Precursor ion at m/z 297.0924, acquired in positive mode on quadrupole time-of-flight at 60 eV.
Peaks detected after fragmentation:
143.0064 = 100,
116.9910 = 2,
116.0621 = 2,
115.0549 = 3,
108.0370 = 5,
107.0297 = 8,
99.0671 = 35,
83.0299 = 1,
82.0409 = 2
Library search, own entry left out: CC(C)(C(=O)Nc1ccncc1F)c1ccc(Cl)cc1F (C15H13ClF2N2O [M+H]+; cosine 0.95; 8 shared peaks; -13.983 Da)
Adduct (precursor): [M+H]+
Computed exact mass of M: 296.0840
Which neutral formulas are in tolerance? C10H14F6O3 (+1.4 ppm), C15H14F2O4 (-3.0 ppm), C13H14ClFN4O (+3.7 ppm), C18H16O2S (-6.7 ppm), C16H13ClN4 (+7.6 ppm); 48 CHNOPSFCl formulas within 10 ppm
Formula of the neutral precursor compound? C13H14ClFN4O
What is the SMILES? Cc1nc(NC(=O)C(C)(C)c2ccc(Cl)cc2F)n[nH]1
